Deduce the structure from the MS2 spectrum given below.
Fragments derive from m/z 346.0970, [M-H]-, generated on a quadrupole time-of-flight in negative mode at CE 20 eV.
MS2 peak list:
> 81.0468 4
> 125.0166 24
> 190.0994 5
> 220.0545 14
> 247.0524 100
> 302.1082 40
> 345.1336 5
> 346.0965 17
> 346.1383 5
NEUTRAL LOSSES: CO2 (carbon dioxide) to 302.1082
FORMULA: C17H18ClN3O3
GROUPS: carboxylic acid; amide; benzene ring; pyrazole; aryl chloride
SMILES: Cn1ncc(C(=O)O)c1C(=O)N(Cc1ccccc1Cl)CC1CC1
